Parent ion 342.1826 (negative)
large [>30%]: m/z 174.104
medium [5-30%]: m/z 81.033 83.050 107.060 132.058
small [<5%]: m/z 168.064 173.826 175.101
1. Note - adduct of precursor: [M-H]-
2. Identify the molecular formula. C19H25N3O3
3. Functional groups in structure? carboxylic acid; pyrrolidine; pyrimidine
4. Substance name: rac-(3R,4R)-1-(2,6-dicyclopropylpyrimidin-4-yl)-4-(oxolan-3-yl)pyrrolidine-3-carboxylic acid
5. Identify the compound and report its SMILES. O=C(O)C1CN(c2cc(C3CC3)nc(C3CC3)n2)CC1C1CCOC1
6. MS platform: Bruker timsTOF Pro 2
7. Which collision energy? 60 eV
8. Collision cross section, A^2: 221.7
